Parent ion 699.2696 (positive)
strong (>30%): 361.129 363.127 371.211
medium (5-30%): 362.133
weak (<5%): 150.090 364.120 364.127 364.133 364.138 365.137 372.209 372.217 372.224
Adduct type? [2M+Na]+. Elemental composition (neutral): C17H23ClN2O3. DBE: 7. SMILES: COCC(NC(=O)N1CCOC2CCCC21)c1ccc(Cl)cc1. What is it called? (4aR,7aS)-N-[1-(4-chlorophenyl)-2-methoxyethyl]-octahydrocyclopenta[b][1,4]oxazine-4-carboxamide. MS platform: Bruker timsTOF Pro 2. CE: 60 eV. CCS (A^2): 262.7.
